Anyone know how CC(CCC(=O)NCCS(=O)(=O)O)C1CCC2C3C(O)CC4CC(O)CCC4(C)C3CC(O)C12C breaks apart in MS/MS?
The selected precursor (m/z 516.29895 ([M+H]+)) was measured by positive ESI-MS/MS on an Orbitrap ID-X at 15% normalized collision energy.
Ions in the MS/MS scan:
strong [>30%]: m/z 462.26642; 480.27710
medium [5-30%]: m/z 337.25235; 498.28763
weak [<5%]: m/z 319.24136
